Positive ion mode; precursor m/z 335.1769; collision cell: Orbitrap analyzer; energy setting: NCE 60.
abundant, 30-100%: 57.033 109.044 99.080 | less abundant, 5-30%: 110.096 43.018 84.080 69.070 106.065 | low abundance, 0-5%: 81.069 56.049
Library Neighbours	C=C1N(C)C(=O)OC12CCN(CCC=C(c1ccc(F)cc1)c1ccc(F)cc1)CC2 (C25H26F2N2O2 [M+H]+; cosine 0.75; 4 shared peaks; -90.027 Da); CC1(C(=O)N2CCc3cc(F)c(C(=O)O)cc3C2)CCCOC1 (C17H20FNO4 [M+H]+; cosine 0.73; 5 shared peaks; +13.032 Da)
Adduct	[M+H]+
Candidate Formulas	C18H23FN2O3 (+1.1 ppm), C13H27ClN6S (-3.1 ppm), C14H27F4O2P (+3.4 ppm), C8H24F2N8O2S (-4.4 ppm); 22 CHNOPSFCl formulas within 5 ppm
Formula	C18H23FN2O3
Fragments	109.044 C7H6F+; 99.080 C6H11O+; 57.033 C3H5O+
Diagnostic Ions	109.044 = fluorobenzyl
Smiles	CC1(C(=O)NC2CCN(Cc3ccc(F)cc3)C2=O)CCCOC1
